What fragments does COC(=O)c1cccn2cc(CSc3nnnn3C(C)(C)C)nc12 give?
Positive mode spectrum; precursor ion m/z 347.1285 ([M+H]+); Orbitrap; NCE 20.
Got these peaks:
<moz>189.0660 190.0737 221.0380 222.0460 234.0460 263.0599 291.0663 347.1283</moz>
<y>0.22 0.08 1.00 0.04 0.19 0.23 0.29 0.14</y>
<annotation>"C10H9N2O2+" "C10H10N2O2+" "C10H9N2O2S+" "C10H10N2O2S+" "" "" "C11H11N6O2S+" "C15H19N6O2S+"</annotation>
